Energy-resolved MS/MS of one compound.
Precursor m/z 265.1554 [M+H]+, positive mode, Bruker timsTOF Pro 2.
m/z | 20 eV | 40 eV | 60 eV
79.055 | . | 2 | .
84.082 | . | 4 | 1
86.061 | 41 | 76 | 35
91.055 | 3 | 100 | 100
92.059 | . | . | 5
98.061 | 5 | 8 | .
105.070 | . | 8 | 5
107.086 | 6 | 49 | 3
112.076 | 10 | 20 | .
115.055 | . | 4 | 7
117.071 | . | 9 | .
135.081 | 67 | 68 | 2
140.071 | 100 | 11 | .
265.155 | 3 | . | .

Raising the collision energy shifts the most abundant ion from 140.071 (C7H10NO2+) to 91.055 (C7H7+).
FRAGMENTS	140.071 C7H10NO2+, 135.081 C9H11O+, 112.076 C6H10NO+, 107.086 C8H11+, 91.055 C7H7+, 86.061 C4H8NO+
FORMULA	C14H20N2O3
SMILES	Cc1ccc(OC(C)C(=O)NCCCC(N)=O)cc1
